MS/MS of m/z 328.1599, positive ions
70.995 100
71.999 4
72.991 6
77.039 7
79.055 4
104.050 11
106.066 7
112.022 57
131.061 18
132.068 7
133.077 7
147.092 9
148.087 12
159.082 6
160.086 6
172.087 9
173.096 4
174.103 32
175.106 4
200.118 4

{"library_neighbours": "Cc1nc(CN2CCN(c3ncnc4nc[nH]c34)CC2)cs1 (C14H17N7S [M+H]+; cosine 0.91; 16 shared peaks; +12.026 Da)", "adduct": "[M+H]+", "neutral_mass": "327.1518", "formula": "C17H21N5S", "fragments": "174.103 C10H12N3+; 172.087 C10H10N3+; 148.087 C8H10N3+; 147.092 C9H11N2+; 131.061 C8H7N2+; 112.022 C5H6NS+; 106.066 C7H8N+; 104.050 C7H6N+", "smiles": "Cc1cc(C)c(C#N)c(N2CCN(Cc3csc(C)n3)CC2)n1", "instrument": "Bruker timsTOF Pro 2", "collision_energy": "60 eV", "ccs": "184.4"}
